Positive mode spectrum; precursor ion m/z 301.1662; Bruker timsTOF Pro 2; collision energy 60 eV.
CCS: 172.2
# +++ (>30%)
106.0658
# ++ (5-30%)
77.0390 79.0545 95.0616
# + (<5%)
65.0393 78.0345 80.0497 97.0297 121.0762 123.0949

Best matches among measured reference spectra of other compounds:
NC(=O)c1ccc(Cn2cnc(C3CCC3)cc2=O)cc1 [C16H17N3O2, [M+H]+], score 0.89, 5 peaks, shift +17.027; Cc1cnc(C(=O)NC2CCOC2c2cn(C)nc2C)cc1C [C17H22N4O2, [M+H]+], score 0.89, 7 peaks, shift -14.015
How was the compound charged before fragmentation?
[M+H]+
Which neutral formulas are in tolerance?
C16H20N4O2 (+1.0 ppm), C11H20F4N4O (+5.3 ppm), C9H25FN6S2 (+7.7 ppm); 27 CHNOPSFCl formulas within 10 ppm
Which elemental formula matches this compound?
C16H20N4O2
SMILES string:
Cc1cccnc1CNC(=O)C1CCOC1c1cnn(C)c1
